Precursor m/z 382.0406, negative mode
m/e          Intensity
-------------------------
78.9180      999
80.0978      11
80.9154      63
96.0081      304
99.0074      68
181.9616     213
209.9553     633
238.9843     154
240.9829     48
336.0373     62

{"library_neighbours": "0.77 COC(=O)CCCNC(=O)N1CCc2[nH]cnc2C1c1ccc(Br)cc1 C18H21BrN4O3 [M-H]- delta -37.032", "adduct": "[M+HCOO]-", "formula": "C14H16BrN3O2", "precursor_ion": "C15H17BrN3O4-", "neutral_losses": "CH2O2 (formic acid from the adduct) to 336.0373", "smiles": "CCc1cc(CNC(=O)NCc2cccc(Br)c2)on1", "instrument": "Bruker timsTOF Pro 2", "collision_energy": "40 eV", "ccs": "184.8"}
